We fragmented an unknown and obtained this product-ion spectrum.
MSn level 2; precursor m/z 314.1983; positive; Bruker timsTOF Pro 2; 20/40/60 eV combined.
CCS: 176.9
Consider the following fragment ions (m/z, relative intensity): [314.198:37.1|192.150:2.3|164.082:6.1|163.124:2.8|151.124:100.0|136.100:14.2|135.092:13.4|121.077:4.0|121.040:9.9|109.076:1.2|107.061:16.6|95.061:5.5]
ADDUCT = [M+H]+
FORMULA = C17H23N5O
SMILES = CC(C)c1nc2c(n1C)CCN(CC(=O)Nc1cccnc1)C2
